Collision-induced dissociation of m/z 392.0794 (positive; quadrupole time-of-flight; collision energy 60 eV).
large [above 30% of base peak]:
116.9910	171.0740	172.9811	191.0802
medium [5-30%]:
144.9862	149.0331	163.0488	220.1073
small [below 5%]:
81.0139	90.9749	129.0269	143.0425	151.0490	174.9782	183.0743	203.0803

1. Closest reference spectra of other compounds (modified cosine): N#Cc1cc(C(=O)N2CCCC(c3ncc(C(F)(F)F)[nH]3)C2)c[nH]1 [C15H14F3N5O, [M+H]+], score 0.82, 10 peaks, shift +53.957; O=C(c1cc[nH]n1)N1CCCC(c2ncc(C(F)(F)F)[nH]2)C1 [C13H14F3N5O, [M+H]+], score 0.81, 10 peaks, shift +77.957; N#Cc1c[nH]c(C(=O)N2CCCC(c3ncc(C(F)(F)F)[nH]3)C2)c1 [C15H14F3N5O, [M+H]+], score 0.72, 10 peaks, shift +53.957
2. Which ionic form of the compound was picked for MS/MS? [M+H]+
3. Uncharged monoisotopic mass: 391.0711
4. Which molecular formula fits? C16H14ClF4N3O2
5. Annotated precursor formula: C16H15ClF4N3O2+
6. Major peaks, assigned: 172.9811 C7H3ClFO2+
7. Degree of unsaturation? 9
8. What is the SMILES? O=C(c1cc(F)cc(Cl)c1O)N1CCCC(c2ncc(C(F)(F)F)[nH]2)C1
